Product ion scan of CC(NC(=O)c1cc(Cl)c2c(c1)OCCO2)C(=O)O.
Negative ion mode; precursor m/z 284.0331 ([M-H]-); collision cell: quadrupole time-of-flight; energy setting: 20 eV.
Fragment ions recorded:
• [169.006, 0.214]
• [204.067, 0.194]
• [212.012, 0.021]
• [240.043, 0.492]
• [284.033, 1.000]
